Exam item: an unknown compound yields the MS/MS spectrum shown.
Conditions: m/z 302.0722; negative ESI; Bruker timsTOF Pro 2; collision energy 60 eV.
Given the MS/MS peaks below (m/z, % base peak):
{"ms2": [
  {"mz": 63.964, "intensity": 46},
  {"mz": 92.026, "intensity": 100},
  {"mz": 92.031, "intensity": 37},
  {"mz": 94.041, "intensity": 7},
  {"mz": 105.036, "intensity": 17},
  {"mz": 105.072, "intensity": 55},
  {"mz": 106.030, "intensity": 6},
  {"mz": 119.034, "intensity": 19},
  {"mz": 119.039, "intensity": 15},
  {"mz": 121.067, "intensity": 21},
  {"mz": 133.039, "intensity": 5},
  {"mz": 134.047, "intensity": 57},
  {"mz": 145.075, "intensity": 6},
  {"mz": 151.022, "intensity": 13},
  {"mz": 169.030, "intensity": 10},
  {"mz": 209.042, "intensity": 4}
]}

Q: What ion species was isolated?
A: [M-H]-
Q: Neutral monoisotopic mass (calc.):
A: 303.0790
Q: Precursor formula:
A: C13H12N5O2S-
Q: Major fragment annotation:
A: 134.047 C5H4N5-, 105.072 C8H9-, 63.964 O2S-
Q: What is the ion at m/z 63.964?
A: O2S-
Q: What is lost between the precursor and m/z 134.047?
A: C8H8O2S
Q: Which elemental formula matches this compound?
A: C13H13N5O2S
Q: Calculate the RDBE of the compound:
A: 10
Q: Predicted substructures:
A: aniline nitrogen; sulfonamide; benzene ring; pyrimidine
Q: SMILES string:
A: Cc1ccc(C)c(S(=O)(=O)Nc2nc3ncccn3n2)c1
